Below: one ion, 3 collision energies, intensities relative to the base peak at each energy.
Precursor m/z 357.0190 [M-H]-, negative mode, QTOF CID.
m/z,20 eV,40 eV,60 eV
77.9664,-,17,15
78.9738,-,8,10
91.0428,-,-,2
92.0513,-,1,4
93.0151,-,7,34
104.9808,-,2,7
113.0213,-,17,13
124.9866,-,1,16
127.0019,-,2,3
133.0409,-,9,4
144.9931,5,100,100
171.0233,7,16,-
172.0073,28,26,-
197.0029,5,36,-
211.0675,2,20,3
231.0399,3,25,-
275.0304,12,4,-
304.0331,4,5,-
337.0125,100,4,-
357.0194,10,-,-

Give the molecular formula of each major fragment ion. 337.0125 C14H10FN2O3S2-, 197.0029 C7H5N2O3S-, 171.0233 C6H7N2O2S-, 124.9866 C6H2FS-, 93.0151 C6H2F-, 78.9738 HNO2S-, 77.9664 NO2S-
Molecular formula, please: C14H12F2N2O3S2
Which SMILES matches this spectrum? NS(=O)(=O)c1ccc(NC(=O)CSc2ccc(F)cc2F)cc1
